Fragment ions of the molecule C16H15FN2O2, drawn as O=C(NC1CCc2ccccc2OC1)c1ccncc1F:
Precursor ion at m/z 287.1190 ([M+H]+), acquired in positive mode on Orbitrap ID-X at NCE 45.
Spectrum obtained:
91.054[56] C7H7+
98.040[999] C5H5FN+
107.049[38] C7H7O+
112.055[23]
119.085[33] C9H11+
124.019[28] C6H3FNO+
132.068[23] C8H8N2+
141.046[112] C6H6FN2O+
145.065[23] C10H9O+
147.080[118] C10H11O+
287.119[39] C16H16FN2O2+
